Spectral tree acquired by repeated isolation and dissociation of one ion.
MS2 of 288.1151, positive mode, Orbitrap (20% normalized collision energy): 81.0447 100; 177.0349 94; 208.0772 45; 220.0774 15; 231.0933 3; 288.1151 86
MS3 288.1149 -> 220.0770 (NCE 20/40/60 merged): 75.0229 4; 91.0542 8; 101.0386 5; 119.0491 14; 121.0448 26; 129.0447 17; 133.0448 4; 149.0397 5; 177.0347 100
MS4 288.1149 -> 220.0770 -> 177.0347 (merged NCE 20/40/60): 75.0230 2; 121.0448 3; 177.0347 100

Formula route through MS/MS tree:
C15H15FN3O2+ -(C3H4N2)-> C12H11FNO2+ -(C2H5N)-> C10H6FO2+
- What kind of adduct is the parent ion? [M+H]+
- Proposed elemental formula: C15H14FN3O2
- Please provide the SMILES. Cc1c(C(=O)N(C)Cc2cn[nH]c2)oc2ccc(F)cc12
